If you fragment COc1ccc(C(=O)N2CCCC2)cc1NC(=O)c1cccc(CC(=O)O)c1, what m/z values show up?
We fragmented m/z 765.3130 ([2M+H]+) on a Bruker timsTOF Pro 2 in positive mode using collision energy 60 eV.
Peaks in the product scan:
<pre>
163.039 100
145.028 40
284.093 40
312.086 26
</pre>
